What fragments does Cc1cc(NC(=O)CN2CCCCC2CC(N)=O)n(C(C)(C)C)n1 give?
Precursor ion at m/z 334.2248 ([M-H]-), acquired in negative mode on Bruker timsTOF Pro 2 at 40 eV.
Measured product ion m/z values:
Faint, ≤ 5 %: 138.0918 [C8H12NO-] / 261.1332 [C13H17N4O2-] / 317.1973 [C17H25N4O2-]
Moderate, 5–30 %: 122.0351 [C5H4N3O-] / 153.0772 [C6H9N4O-] / 181.0989 [C9H13N2O2-] / 235.1563 [C12H19N4O-] / 278.1643 / 291.2179 [C16H27N4O-] / 334.2280
Intense, > 30 %: 96.0576 [C4H6N3-] / 219.1257 [C11H15N4O-] / 275.1889 [C15H23N4O-]
Collision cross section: 188.9
